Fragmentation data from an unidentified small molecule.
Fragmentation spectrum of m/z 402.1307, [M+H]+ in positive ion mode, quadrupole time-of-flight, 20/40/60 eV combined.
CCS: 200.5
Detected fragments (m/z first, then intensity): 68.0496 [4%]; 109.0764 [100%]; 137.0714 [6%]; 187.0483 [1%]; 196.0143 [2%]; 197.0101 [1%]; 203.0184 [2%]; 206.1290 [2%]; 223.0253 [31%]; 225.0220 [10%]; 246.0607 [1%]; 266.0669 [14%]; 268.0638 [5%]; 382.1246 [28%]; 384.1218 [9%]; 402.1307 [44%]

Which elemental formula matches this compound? C17H19ClF3N5O. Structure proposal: Cc1n[nH]c(C)c1CC(=O)N1CCN(c2ncc(C(F)(F)F)cc2Cl)CC1.
